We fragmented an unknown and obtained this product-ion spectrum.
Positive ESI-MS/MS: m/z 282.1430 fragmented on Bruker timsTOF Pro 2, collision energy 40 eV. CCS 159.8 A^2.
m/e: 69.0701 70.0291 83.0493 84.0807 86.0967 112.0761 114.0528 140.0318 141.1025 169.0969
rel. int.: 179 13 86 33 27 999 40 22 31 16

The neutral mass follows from [M+H]+ as 282.1430 - 1.0073 = 281.1357 Da.
Accurate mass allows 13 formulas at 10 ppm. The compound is C11H18F3N3O2 (+2.2 ppm, 3 rings plus double bonds).
Key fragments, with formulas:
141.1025 C7H13N2O+, loss of C4H6F3NO
114.0528 C3H7F3N+, loss of C8H12N2O2
112.0761 C6H10NO+, loss of C5H9F3N2O
84.0807 C5H10N+, loss of C6H9F3N2O2
83.0493 C5H7O+, loss of C6H12F3N3O
69.0701 C5H9+, loss of C6H10F3N3O2
Identification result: N-methyl-2-[(3-methylpyrrolidine-1-carbonyl)amino]-N-(2,2,2-trifluoroethyl)acetamide (C11H18F3N3O2) with SMILES N1(C(=O)NCC(=O)N(C)CC(F)(F)F)CCC(C)C1.
